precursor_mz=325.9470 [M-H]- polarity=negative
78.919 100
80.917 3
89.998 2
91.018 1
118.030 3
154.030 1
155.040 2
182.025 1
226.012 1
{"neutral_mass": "326.9542", "formula": "C12H7BrFNO4", "fragments": "78.919 Br-", "diagnostic_ions": "78.919 = bromide", "smiles": "O=C(O)c1ccc(F)c(NC(=O)c2coc(Br)c2)c1", "name": "3-(5-bromofuran-3-amido)-4-fluorobenzoic acid", "instrument": "Bruker timsTOF Pro 2", "collision_energy": "60 eV", "ccs": "254.0"}
